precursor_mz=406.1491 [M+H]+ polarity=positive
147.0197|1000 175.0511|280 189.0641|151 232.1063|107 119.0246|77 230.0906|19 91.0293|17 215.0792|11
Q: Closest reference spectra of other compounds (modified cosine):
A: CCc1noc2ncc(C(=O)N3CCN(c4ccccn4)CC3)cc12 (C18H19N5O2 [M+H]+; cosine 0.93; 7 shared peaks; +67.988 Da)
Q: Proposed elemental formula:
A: C19H18F3N5O2
Q: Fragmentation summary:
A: 232.1063 C10H13F3N3+, 189.0641 C8H8F3N2+, 175.0511 C9H7N2O2+, 147.0197 C7H3N2O2+, 119.0246 C6H3N2O+
Q: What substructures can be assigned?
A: amide; pyridine; piperazine; trifluoromethyl
Q: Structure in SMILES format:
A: CCc1noc2ncc(C(=O)N3CCN(c4cc(C(F)(F)F)ccn4)CC3)cc12
Q: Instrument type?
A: Bruker timsTOF Pro 2
Q: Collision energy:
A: 40 eV
Q: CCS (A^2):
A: 195.4
